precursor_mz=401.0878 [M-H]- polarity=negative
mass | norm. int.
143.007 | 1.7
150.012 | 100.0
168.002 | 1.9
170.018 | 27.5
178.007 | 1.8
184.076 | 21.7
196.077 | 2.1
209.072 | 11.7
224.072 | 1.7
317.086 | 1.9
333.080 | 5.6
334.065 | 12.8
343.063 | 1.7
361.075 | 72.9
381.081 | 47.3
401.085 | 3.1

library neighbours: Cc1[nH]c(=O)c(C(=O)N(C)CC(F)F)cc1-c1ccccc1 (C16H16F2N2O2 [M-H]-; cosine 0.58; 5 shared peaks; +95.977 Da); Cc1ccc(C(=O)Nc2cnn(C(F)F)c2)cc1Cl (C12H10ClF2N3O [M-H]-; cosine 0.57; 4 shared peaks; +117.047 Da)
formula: C21H17ClF2N2O2
fragments: 381.081 C21H15ClFN2O2-; 361.075 C21H14ClN2O2-; 184.076 C12H10NO-; 170.018 C8H6ClFN-; 150.012 C8H5ClN-
smiles: Cc1[nH]c(=O)c(C(=O)NCC(F)(F)c2ccc(Cl)cc2)cc1-c1ccccc1
instrument: Bruker timsTOF Pro 2
collision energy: 40 eV
ccs: 192.7
